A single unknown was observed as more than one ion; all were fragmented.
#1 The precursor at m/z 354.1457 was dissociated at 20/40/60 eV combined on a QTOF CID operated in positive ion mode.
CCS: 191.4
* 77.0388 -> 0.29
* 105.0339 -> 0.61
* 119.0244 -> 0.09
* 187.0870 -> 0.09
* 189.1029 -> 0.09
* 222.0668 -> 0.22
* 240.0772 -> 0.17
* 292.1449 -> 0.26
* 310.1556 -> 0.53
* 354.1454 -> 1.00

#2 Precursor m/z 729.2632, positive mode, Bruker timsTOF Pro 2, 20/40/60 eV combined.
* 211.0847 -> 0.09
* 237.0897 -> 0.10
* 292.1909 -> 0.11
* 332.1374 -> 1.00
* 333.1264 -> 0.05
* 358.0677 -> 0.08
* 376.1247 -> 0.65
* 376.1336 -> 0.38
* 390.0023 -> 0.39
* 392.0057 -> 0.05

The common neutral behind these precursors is 353.1384 from 354.1457 as [M+H]+, 353.1370 from 729.2632 as [2M+Na]+.
- Best-fit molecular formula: C19H19N3O4
- What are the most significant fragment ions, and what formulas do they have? from the [2M+Na]+ precursor, 332.1374 C18H19N3NaO2+; 211.0847 C11H12N2NaO+
- Molecule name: 1-[(6-benzamidopyridin-3-yl)carbamoyl]cyclopentane-1-carboxylic acid
- Best-matching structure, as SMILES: O=C(Nc1ccc(NC(=O)C2(C(=O)O)CCCC2)cn1)c1ccccc1
